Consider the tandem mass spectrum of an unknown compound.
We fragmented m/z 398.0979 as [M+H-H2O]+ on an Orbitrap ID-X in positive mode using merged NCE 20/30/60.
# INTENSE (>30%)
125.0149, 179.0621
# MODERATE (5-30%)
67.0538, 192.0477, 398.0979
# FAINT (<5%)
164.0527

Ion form [M+H-H2O]+; neutral M computed as 398.0979 + 17.0033 = 415.1012.
Mass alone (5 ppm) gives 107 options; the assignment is C22H22ClNO3S, error +0.7 ppm, RDBE 12.
Fragment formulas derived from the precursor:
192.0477 C10H10NOS+, loss of C12H11ClO
179.0621 C11H12Cl+, loss of C11H9NO2S
125.0149 C7H6Cl+, loss of C15H15NO2S; chlorobenzyl
67.0538 C5H7+, loss of C17H14ClNO2S
Observed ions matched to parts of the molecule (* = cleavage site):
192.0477 *NCC(*)(c1ccsc1)c1ccco1
179.0621 *C1(c2ccc(Cl)cc2)CCCC1
67.0538 *C1(*)CCCC1
Taken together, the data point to O=C(NCC(O)(c1ccsc1)c1ccco1)C1(c2ccc(Cl)cc2)CCCC1 (C22H22ClNO3S).
